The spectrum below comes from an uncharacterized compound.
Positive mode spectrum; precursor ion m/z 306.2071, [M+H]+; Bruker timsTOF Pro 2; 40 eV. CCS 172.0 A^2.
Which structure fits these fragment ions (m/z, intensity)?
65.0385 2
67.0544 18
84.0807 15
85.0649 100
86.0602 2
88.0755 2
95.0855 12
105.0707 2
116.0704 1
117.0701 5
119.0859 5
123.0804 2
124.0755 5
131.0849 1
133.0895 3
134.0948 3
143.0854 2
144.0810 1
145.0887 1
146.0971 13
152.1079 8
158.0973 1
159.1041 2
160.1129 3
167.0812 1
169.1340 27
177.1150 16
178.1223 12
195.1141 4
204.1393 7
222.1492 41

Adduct [M+H]+ -> M = 306.2071 - 1.0073 = 305.1998 Da
10 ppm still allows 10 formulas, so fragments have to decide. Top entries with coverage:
C18H27NO3 +2.4 ppm, 90%
C16H24FN5 -5.7 ppm, 82%
C12H28N5O2P +5.8 ppm, 87%
C11H24FN7O2 +7.4 ppm, 87%
Tie-break: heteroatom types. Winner C18H27NO3 (+2.4 ppm, RDBE 6); runner-up C12H28N5O2P needs more element kinds.
Here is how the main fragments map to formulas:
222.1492 C13H20NO2+, loss of C5H8O
178.1223 C11H16NO+, loss of C7H12O2
177.1150 C11H15NO+, loss of C7H13O2
146.0971 C10H12N+, loss of C8H16O3
85.0649 C5H9O+, loss of C13H19NO2
84.0807 C5H10N+, loss of C13H18O3
67.0544 C5H7+, loss of C13H21NO3
Suggested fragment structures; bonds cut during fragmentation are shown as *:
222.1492 *OCCN1CCOC(c2ccccc2C)C1
178.1223 *N1CCOC(c2ccccc2C)C1
177.1150 *N1CCOC(c2ccccc2C)C1
85.0649 *C1CCCCO1
On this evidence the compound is 2-(2-methylphenyl)-4-[2-(oxan-2-yloxy)ethyl]morpholine (C18H27NO3), SMILES Cc1ccccc1C1CN(CCOC2CCCCO2)CCO1.
